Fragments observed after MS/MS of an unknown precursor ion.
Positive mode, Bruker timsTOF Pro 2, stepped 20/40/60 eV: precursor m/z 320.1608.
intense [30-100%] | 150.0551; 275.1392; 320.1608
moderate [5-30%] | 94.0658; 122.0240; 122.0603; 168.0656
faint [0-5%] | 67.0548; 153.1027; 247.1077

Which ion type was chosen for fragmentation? [M+H]+
Candidate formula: C16H21N3O4
Give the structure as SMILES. NC(=O)C12CCOCC1CN(C(=O)c1coc(C3CCC3)n1)C2
